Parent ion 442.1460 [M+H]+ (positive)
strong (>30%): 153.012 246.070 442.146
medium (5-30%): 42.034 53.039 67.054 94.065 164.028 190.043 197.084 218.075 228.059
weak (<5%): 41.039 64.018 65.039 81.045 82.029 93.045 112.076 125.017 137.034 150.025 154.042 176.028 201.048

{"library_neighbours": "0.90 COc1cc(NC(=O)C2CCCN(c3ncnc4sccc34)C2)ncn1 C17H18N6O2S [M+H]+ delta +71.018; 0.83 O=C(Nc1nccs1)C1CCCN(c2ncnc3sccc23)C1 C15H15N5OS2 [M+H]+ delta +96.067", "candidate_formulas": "C22H24ClN5OS (-0.6 ppm), C16H29Cl2F4N3S (-1.8 ppm), C12H25F2N3O12 (-4.3 ppm); 113 CHNOPSFCl formulas within 5 ppm", "formula": "C22H24ClN5OS", "groups": "amide; aniline nitrogen; benzene ring; pyridine; piperidine; piperazine; thiazole", "smiles": "O=C(C1CCCN(c2nc3cccnc3s2)C1)N1CCN(c2cccc(Cl)c2)CC1", "name": "1-(3-CHLOROPHENYL)-4-(1-{[1,3]THIAZOLO[5,4-B]PYRIDIN-2-YL}PIPERIDINE-3-CARBONYL)PIPERAZINE", "instrument": "Orbitrap ID-X, MSn scans merged into one pseudo-MS2", "collision_energy": "merged NCE 20/40/45/60"}
